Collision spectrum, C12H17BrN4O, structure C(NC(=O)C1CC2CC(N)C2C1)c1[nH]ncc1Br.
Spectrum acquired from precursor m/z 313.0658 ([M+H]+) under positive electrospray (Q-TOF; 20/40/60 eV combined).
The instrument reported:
peakList:
- [77.0391, 34, "C6H5+"]
- [91.0547, 32, "C7H7+"]
- [93.0704, 42, "C7H9+"]
- [95.0860, 5, "C7H11+"]
- [110.0968, 15, "C7H12N+"]
- [121.0652, 10, "C8H9O+"]
- [131.9450, 3]
- [138.0917, 26, "C8H12NO+"]
- [158.9555, 100, "C4H4BrN2+"]
- [175.9822, 63, "C4H7BrN3+"]
- [201.9618, 5, "C5H5BrN3O+"]
- [296.0397, 56, "C12H15BrN3O+"]
- [313.0663, 16, "C12H18BrN4O+"]
CCS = 167.7
